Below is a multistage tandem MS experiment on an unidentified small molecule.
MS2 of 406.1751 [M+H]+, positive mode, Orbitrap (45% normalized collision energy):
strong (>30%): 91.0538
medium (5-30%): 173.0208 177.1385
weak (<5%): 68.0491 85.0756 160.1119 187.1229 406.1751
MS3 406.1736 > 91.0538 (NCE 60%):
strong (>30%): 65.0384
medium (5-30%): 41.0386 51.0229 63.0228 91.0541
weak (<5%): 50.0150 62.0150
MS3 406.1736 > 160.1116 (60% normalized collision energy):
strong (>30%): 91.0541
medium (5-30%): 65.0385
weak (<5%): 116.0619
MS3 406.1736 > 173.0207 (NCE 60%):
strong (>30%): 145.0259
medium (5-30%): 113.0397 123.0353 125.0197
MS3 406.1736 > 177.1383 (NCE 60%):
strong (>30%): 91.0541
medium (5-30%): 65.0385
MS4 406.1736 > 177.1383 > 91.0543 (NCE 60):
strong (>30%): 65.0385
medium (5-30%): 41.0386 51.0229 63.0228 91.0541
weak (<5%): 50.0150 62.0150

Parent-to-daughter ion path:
C21H23F3N3O2+ -(C14H16F3N3O2)-> C7H7+
C21H23F3N3O2+ -(C10H9F3N2O2)-> C11H14N+
C21H23F3N3O2+ -(C13H19N3O)-> C8H4F3O+
C21H23F3N3O2+ -(C10H6F3NO2)-> C11H17N2+ -(C4H10N2)-> C7H7+
1. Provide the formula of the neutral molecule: C21H22F3N3O2
2. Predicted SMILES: O=C(CNC(=O)c1cccc(C(F)(F)F)c1)NC1CCN(Cc2ccccc2)C1
